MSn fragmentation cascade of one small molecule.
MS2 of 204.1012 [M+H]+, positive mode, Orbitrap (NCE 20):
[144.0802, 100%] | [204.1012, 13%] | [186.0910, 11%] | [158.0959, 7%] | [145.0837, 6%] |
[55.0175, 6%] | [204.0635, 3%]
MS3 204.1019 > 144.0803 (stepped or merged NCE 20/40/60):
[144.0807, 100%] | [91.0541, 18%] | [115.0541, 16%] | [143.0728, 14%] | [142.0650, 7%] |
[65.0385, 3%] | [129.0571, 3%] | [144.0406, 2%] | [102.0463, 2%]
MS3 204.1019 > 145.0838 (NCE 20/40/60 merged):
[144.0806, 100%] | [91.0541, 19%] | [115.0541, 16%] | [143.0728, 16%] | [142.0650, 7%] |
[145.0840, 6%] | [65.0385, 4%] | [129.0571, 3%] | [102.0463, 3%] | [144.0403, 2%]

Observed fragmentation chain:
C12H14NO2+ -(C2H4O2)-> C10H10N+
Suggest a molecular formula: C12H13NO2
Structure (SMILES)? Cc1cccc2c(CCC(=O)O)c[nH]c12
